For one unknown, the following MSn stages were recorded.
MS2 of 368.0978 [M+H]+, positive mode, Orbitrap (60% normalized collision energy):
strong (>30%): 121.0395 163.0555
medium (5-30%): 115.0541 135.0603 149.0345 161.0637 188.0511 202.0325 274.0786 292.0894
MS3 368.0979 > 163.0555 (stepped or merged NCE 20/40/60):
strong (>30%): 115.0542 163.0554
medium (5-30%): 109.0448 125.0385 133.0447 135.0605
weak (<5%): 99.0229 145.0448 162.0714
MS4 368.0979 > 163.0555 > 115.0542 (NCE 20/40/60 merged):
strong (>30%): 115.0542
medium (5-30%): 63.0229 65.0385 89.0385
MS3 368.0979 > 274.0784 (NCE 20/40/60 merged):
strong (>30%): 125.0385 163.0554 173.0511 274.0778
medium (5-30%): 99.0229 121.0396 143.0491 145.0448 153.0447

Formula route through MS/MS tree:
C18H15FN5OS+ -(CH6N2OS)-> C17H9FN3+
Which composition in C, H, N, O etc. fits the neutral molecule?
C18H14FN5OS
Ontology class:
Benzenoids > Benzene and substituted derivatives > Anilides
Write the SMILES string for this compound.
CC1(c2cc(NC(=O)c3ccc(C#N)cn3)ccc2F)C=CSC(N)=N1
What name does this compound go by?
Atabecestat
